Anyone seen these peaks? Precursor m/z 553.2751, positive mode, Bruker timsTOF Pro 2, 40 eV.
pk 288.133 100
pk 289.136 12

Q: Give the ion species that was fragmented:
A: [2M+Na]+
Q: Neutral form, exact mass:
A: 265.1426
Q: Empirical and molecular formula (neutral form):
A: C13H19N3O3
